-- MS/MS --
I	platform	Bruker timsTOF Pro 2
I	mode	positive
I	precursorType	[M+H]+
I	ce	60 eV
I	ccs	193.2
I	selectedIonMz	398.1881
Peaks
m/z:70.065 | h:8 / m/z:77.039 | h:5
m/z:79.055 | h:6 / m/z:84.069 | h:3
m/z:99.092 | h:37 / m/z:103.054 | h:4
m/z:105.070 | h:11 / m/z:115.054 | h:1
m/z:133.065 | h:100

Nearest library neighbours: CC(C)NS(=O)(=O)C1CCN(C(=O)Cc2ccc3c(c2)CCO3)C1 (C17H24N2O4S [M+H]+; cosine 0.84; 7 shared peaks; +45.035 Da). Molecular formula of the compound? C22H24FN3O3. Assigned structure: O=C(CN1CCN(C(=O)Cc2ccc3c(c2)CCO3)CC1)Nc1ccc(F)cc1.
